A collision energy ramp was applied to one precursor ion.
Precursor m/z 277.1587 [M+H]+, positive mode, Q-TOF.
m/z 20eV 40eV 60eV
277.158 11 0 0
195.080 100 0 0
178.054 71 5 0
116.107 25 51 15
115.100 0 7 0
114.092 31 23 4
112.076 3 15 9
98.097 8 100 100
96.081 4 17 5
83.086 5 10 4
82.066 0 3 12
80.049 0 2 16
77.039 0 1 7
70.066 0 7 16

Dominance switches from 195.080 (C6H15N2O3S+) to 98.097 (C6H12N+) across the collision energy range.
{"formula": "C12H24N2O3S", "smiles": "CC1CN(S(=O)(=O)NC2CCCCC2)CC(C)O1"}
